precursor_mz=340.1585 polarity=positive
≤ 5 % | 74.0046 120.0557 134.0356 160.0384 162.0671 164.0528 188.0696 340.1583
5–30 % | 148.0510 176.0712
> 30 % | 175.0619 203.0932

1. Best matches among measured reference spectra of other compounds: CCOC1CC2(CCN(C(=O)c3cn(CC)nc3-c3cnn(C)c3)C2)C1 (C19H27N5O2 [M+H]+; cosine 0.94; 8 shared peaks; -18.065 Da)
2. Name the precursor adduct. [M+H]+
3. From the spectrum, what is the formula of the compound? C15H19F2N5O2
4. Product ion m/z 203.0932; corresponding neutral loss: C5H9F2NO
5. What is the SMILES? C(=O)(c1cn(CC)nc1-c1cnn(C)c1)N1CCOC(C(F)F)C1
6. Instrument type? Bruker timsTOF Pro 2
7. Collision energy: 40 eV
8. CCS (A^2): 182.0
